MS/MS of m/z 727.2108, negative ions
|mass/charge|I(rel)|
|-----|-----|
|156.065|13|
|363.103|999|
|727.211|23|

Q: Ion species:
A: [2M-H]-
Q: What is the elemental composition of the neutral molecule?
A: C17H20N2O5S
Q: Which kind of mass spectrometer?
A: Bruker timsTOF Pro 2
Q: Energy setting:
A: 20 eV
Q: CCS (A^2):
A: 249.3
